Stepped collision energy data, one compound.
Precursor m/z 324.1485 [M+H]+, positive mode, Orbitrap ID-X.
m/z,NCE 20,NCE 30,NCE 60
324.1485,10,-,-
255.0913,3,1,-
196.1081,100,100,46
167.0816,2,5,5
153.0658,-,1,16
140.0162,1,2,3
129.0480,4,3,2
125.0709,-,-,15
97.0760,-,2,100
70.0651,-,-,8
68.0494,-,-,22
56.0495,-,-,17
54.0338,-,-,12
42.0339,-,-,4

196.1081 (C9H14N3O2+) dominates at low energy and 97.0760 (C5H9N2+) at high energy.
formula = C14H21N5O2S
smiles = CCN1C(=O)C2CN(Cc3nc(C(C)C)ns3)CCN2C1=O
